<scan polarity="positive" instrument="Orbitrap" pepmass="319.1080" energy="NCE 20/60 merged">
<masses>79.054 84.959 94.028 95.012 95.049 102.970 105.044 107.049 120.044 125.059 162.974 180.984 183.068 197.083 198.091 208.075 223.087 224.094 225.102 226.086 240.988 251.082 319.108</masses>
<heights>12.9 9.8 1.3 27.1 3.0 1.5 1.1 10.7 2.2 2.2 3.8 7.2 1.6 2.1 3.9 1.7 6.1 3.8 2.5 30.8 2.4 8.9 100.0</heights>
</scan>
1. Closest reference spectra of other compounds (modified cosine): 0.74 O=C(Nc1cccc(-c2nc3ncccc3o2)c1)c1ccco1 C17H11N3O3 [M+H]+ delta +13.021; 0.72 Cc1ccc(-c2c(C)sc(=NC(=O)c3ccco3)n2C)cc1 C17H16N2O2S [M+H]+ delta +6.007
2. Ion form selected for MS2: [M+H]+
3. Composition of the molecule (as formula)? C19H14N2O3
4. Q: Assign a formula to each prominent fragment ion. 251.082 C15H11N2O2+, 224.094 C14H12N2O+, 223.087 C14H11N2O+, 95.012 C5H3O2+, 79.054 C6H7+
5. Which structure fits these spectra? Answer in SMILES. Cc1ccc2nc(-c3ccc(NC(=O)c4ccco4)cc3)oc2c1
